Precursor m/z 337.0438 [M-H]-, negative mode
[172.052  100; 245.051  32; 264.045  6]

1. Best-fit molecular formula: C13H14N4O3S2
2. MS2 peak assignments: 245.051 C11H9N4OS-
3. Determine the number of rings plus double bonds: 9
4. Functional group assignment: amide; aniline nitrogen; sulfonamide; benzene ring
5. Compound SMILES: O=S1(=O)CCCN1c1ccc(C(=O)Nc2nnc(C)s2)cc1
6. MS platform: Bruker timsTOF Pro 2
7. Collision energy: 40 eV
8. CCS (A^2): 184.0
